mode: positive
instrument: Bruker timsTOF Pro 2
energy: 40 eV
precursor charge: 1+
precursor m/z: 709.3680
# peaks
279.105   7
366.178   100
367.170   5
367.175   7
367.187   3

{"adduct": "[2M+Na]+", "formula": "C19H25N3O3"}
